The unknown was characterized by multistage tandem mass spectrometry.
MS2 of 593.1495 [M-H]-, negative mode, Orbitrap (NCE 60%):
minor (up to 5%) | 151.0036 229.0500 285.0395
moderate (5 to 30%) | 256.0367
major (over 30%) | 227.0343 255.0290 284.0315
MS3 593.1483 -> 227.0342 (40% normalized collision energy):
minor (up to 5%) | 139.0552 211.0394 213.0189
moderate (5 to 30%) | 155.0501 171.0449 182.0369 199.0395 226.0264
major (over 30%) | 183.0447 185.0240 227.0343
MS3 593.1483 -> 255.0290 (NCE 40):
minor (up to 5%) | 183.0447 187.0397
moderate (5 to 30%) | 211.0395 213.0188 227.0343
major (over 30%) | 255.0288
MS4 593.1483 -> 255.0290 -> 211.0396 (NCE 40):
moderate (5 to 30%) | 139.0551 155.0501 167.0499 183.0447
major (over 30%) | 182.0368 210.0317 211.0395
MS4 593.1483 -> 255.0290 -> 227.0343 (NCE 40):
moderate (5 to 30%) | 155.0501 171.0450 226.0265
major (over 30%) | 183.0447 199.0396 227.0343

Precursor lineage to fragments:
C27H29O15- -(C13H22O10)-> C14H7O5- -(CO2)-> C13H7O3-
C27H29O15- -(C13H22O10)-> C14H7O5- -(CO)-> C13H7O4-
Formula: C27H30O15. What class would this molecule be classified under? Phenylpropanoids and polyketides > Flavonoids > Flavonoid glycosides. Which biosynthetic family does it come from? Shikimates and Phenylpropanoids / Flavonoids / Flavonols. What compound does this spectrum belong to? kaempferol 3-neohesperidoside. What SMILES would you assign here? CC1OC(OC2C(Oc3c(-c4ccc(O)cc4)oc4cc(O)cc(O)c4c3=O)OC(CO)C(O)C2O)C(O)C(O)C1O.
